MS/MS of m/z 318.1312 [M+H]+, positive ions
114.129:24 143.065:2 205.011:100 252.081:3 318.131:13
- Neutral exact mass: 317.1232
- Proposed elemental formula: C13H23N3O2S2
- Assign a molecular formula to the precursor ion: C13H24N3O2S2+
- What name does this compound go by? [cyclohexyl(methyl)sulfamoyl][2-(4-methyl-1,3-thiazol-2-yl)ethyl]amine
- Suggested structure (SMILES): Cc1csc(CCNS(=O)(=O)N(C)C2CCCCC2)n1
- MS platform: Bruker timsTOF Pro 2
- Energy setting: 20 eV
- Collision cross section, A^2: 172.5
